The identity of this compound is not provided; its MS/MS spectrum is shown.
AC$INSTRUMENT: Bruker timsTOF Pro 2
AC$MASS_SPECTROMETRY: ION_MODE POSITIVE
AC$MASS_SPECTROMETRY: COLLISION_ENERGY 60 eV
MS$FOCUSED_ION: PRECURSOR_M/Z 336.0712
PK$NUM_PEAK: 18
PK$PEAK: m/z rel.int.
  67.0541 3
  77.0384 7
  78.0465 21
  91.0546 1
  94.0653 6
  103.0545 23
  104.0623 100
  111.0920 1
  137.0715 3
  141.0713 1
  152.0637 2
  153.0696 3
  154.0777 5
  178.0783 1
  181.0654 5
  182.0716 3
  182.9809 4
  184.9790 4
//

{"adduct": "[M+H]+", "formula": "C15H18BrN3O", "rdbe": "8", "smiles": "CC(NC(=O)N1CCC(C#N)CC1)c1ccc(Br)cc1"}
